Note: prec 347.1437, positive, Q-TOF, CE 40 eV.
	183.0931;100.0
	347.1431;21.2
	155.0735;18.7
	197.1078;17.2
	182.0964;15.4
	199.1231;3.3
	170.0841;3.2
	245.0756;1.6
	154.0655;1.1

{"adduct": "[M+H]+", "candidate_formulas": "C9H27N6O2PS2 (-3.0 ppm), C18H22N2O3S (+3.8 ppm), C9H21F2N6O4P (+9.9 ppm); 76 CHNOPSFCl formulas within 10 ppm", "formula": "C18H22N2O3S", "smiles": "COCC1(S(=O)(=O)NC(C)c2ccc(-c3cccnc3)cc2)CC1"}
